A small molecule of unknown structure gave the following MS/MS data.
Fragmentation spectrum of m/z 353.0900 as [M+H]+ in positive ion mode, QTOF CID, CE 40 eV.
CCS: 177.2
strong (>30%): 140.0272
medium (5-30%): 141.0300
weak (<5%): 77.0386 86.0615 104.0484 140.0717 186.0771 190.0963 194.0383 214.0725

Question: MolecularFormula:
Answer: C16H17ClN2O5
Question: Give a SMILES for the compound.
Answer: O=C(O)C1CN(C(=O)C2CC(=O)N(c3ccccc3Cl)C2)CCO1
